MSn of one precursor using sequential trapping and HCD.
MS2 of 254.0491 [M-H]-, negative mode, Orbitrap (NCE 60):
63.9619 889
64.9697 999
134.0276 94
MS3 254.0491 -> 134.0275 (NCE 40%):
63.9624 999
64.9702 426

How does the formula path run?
C11H12NO4S- -(C7H4O2)-> C4H8NO2S-
From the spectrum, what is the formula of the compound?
C11H13NO4S
Canonical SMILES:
C=CCN(C)S(=O)(=O)c1cccc(C(=O)O)c1
